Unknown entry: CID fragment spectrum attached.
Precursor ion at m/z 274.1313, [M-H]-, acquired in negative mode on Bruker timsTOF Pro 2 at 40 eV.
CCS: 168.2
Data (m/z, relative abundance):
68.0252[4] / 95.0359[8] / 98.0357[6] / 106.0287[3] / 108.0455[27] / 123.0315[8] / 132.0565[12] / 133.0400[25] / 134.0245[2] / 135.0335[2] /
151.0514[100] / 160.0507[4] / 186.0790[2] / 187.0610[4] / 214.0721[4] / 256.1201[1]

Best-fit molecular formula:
C13H17N5O2
Structure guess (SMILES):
CCCOc1nc(C)ccc1C(=O)NCc1nnc[nH]1
